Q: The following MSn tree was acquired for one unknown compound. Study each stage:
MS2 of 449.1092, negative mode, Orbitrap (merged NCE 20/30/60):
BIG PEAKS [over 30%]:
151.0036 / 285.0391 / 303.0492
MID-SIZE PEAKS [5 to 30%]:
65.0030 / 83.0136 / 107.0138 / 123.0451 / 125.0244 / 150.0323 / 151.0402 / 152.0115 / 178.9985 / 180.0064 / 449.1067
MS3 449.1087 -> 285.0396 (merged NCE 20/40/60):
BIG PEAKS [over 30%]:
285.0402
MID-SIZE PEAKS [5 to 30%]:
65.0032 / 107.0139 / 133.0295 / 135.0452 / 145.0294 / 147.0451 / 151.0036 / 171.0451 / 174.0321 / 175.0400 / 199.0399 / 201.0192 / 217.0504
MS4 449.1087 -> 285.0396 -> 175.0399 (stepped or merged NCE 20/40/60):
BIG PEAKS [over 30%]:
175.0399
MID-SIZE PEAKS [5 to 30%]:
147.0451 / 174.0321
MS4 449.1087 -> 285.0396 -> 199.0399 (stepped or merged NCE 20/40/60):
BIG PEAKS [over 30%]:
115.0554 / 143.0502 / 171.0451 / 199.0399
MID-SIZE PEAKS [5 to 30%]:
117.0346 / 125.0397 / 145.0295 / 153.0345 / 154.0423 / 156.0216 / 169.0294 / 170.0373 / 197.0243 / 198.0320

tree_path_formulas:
C21H21O11- -(C6H12O5)-> C15H9O6- -(C5H2O3)-> C10H7O3-
C21H21O11- -(C6H12O5)-> C15H9O6- -(C3H2O3)-> C12H7O3-
adduct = [M-H]-
formula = C21H22O11
class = Phenylpropanoids and polyketides > Flavonoids > Flavonoid glycosides
smiles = O(C1OC(C)C(O)C(O)C1O)C1C(=O)c2c(O)cc(O)cc2OC1c1ccc(O)c(O)c1
name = Astilbin
